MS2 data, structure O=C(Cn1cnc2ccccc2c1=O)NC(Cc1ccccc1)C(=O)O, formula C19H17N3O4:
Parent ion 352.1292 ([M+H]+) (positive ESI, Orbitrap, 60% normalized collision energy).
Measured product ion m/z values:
[147.055, 100] | [129.045, 26] | [159.055, 23] | [132.081, 17] | [160.063, 11] | [130.065, 9] | [91.054, 9] | [130.029, 7] | [118.065, 7] | [120.081, 7] | [115.054, 6] | [132.044, 5] | [177.066, 4] | [117.070, 4] | [131.060, 4] | [103.054, 3]
